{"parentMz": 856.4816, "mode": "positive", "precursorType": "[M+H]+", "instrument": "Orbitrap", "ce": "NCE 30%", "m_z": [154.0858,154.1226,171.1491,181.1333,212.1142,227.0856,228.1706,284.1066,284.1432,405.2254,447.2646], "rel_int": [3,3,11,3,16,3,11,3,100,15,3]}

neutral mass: 855.4749
formula: C36H65N13O9S
smiles: [N-]=[N+]=NCC(=O)NC(CCCN=C(N)N)C(=O)NCC(=O)NCCCCCC(=O)NCCCOCCOCCOCCCNC(=O)CCCCC1SCC2NC(=O)NC21
